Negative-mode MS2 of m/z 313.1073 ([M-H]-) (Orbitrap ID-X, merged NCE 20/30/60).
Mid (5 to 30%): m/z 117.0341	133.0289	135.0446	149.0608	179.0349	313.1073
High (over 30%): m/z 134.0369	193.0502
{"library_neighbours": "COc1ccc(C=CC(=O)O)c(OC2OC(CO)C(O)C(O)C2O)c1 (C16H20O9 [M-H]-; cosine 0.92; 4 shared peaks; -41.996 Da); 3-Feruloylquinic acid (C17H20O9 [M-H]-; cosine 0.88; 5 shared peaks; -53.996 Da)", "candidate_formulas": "C13H18F4O4 (+1.4 ppm), C18H18O5 (-2.7 ppm), C9H20FN4O5P (-3.1 ppm), C10H20ClFN4O4 (-3.6 ppm); 23 CHNOPSFCl formulas within 5 ppm", "formula": "C18H18O5", "precursor_ion": "C18H17O5-", "fragments": "193.0502 C10H9O4-; 149.0608 C9H9O2-; 135.0446 C8H7O2-; 134.0369 C8H6O2-; 133.0289 C8H5O2-", "class": "Phenylpropanoids and polyketides / Cinnamic acids and derivatives", "smiles": "COc1cc(C=CC(=O)OCCc2ccc(O)cc2)ccc1O", "name": "p-Hydroxyphenethyl trans-ferulate", "reported_from": "Angelica sinensis, Angelica gigas, Angelica ursina, Angelica acutiloba"}
